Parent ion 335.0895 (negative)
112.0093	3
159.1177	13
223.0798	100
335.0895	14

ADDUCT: [M-H]-
NEUTRAL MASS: 336.0966
FORMULA: C16H20N2O2S2
SMILES: C1(c2ccc(S(=O)(=O)Cc3snnc3C)cc2)CCCCC1
NAME: 5-[(4-cyclohexylbenzenesulfonyl)methyl]-4-methyl-1,2,3-thiadiazole
INSTRUMENT: Bruker timsTOF Pro 2
COLLISION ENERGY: stepped 20/40/60 eV
CCS: 186.0
